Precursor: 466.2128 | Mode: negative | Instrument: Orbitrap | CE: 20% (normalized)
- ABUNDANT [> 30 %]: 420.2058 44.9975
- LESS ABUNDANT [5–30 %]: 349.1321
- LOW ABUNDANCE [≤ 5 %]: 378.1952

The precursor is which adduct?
[M+HCOO]-
Which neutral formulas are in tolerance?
C20H31N5O3S (-0.4 ppm), C13H25F6N9 (+2.1 ppm), C21H32N3O4P (+3.7 ppm); 44 CHNOPSFCl formulas within 5 ppm
State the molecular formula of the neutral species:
C20H31N5O3S
Functional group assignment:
amide, piperidine, pyrrolidine, thiazole
What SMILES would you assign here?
CCCCNC(=O)C1CCN(c2nc(NC(C)=O)c(C(=O)N3CCCC3)s2)CC1
Which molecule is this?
N-BUTYL-1-[4-ACETAMIDO-5-(PYRROLIDINE-1-CARBONYL)-1,3-THIAZOL-2-YL]PIPERIDINE-4-CARBOXAMIDE
